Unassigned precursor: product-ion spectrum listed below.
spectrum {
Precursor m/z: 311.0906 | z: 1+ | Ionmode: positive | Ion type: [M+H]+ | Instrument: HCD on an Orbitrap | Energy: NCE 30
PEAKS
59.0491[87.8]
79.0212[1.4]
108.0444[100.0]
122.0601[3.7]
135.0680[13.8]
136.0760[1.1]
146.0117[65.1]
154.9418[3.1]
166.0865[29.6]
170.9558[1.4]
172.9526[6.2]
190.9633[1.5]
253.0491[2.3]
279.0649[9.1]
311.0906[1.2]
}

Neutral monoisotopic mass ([M+H]+): 311.0906 - 1.0073 = 310.0833 Da
Formula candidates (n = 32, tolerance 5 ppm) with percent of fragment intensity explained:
C13H15ClN4O3 +0.2 ppm, 96%
C10H18N2O7S -0.5 ppm, 96%
C12H15N4O4P +0.7 ppm, 96%
C8H12F2N6O5 -1.3 ppm, 96%
Tie-break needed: C13H15ClN4O3 = C10H18N2O7S on fragment coverage. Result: C13H15ClN4O3 (+0.2 ppm, RDBE 8).
Proposed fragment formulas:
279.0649 C12H12ClN4O2+, loss of methanol (CH4O)
166.0865 C9H12NO2+, loss of C4H4ClN3O
146.0117 C4H5ClN3O+, loss of C9H11NO2
108.0444 C6H6NO+, loss of C7H10ClN3O2
59.0491 C3H7O+, loss of C10H9ClN4O2
Fragment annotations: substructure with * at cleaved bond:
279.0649 *CCOc1ccc(CNc2cn[nH]c(=O)c2Cl)cn1
166.0865 *Cc1ccc(OCCOC)nc1
146.0117 *Nc1cn[nH]c(=O)c1Cl
59.0491 *CCOC
The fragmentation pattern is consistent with COCCOc1ccc(CNc2cn[nH]c(=O)c2Cl)cn1, formula C13H15ClN4O3.
